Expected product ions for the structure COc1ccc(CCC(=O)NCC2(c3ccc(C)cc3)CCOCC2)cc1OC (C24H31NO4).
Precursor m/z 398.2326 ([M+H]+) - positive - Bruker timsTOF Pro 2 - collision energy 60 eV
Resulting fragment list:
+++, > 30 % | 151.076, 105.070
++, 5–30 % | 143.086, 128.062, 107.050, 145.101, 156.094, 91.055, 142.078, 135.045
+, ≤ 5 % | 136.052, 130.078, 79.055, 77.039, 141.070, 127.055
Collision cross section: 197.9
